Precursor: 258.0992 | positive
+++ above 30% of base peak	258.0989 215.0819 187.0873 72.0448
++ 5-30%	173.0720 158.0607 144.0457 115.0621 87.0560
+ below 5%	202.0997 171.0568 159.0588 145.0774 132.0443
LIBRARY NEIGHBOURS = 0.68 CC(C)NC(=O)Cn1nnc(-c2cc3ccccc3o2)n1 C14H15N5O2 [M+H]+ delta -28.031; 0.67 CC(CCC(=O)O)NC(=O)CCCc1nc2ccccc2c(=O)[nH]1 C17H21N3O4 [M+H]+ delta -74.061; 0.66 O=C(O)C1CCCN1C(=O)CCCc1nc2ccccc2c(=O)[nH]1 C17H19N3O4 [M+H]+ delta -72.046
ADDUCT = [M+H]+
NEUTRAL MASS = 257.0913
CANDIDATE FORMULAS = C12H11N5O2 (+2.5 ppm), C9H15ClF3N3 (+4.9 ppm), C7H12ClN9 (+5.9 ppm); 18 CHNOPSFCl formulas within 10 ppm
FORMULA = C12H11N5O2
FRAGMENTS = 72.0448 C3H6NO+
SMILES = CNC(=O)Cn1nnc(-c2cc3ccccc3o2)n1
INSTRUMENT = Bruker timsTOF Pro 2
COLLISION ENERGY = 20 eV
CCS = 159.0
